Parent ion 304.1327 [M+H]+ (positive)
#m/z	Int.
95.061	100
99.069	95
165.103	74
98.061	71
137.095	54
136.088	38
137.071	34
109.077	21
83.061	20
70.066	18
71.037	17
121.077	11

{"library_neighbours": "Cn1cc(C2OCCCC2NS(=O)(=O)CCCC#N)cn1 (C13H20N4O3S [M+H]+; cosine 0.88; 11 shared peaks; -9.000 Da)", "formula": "C12H21N3O4S", "fragments": "165.103 C9H13N2O+, 137.071 C7H9N2O+, 136.088 C7H10N3+, 109.077 C6H9N2+, 99.069 C5H9NO+, 98.061 C5H8NO+, 95.061 C5H7N2+, 83.061 C4H7N2+", "rdbe": "4", "smiles": "COCCS(=O)(=O)NC1CCCOC1c1cnn(C)c1", "instrument": "Bruker timsTOF Pro 2", "collision_energy": "40 eV", "ccs": "164.9"}
